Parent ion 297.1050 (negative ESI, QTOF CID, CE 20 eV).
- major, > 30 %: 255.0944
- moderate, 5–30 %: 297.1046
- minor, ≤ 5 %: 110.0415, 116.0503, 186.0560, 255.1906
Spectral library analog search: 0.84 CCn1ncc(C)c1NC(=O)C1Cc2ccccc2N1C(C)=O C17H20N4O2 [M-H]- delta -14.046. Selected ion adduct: [M-H]-. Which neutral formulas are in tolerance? C10H15FN8S (-0.6 ppm), C17H15FN2O2 (+1.7 ppm), C11H17F3N2O4 (-5.9 ppm), C9H20ClFN6S (-6.7 ppm); 37 CHNOPSFCl formulas within 10 ppm. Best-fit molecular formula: C17H15FN2O2. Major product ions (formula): 255.0944 C15H12FN2O-; 186.0560 C11H8NO2-; 110.0415 C6H5FN-. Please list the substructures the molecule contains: amide, benzene ring, aryl fluoride. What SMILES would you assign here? CC(=O)N1c2ccccc2CC1C(=O)Nc1ccc(F)cc1. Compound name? (2R)-1-acetyl-N-(4-fluorophenyl)-2,3-dihydro-1H-indole-2-carboxamide.
